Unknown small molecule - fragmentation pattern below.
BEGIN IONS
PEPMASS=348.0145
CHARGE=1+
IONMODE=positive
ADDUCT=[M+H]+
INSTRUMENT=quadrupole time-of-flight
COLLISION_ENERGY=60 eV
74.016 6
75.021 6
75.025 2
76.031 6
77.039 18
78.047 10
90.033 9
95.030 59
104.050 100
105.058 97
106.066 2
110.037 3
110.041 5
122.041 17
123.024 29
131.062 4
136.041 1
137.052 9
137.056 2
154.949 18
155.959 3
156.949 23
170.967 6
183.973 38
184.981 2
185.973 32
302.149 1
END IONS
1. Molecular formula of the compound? C15H11BrFN3O
2. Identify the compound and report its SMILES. Fc1cccc(-c2nnc(CNc3ccc(Br)cc3)o2)c1
